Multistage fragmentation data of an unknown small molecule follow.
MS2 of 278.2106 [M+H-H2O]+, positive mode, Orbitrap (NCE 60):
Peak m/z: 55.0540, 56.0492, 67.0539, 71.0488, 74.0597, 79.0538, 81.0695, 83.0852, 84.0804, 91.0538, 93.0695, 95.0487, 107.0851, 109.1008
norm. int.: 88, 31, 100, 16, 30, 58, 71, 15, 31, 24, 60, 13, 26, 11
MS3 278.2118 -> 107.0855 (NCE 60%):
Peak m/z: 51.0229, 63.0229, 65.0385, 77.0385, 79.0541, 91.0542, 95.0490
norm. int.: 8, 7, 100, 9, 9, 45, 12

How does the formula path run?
C17H28NO2+ -(C9H17NO2)-> C8H11+
Question: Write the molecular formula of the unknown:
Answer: C17H29NO3
Question: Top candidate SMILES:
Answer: CC(O)(CC(=O)NC1CCOC2(CCCCC2)C1)C1CC1
